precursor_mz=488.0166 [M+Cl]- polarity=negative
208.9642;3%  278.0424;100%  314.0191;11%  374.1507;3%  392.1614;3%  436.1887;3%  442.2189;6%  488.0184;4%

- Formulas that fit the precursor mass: C18H13F6NO4S (+0.6 ppm), C21H13ClFN5O2S (+2.1 ppm), C20H8N9O3P (-3.5 ppm), C12H17FN7O5PS2 (+3.9 ppm); 181 CHNOPSFCl formulas within 5 ppm
- Which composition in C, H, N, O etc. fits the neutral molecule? C18H13F6NO4S
- Class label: Diphenylethers
- Assigned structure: c1cc(Oc2cccc(C(F)(F)F)c2C#N)cc(OS(=O)(=O)CCCC(F)(F)F)c1
- Which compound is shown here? BAY 59-3074
- MS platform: Orbitrap ID-X
- CE: NCE 20
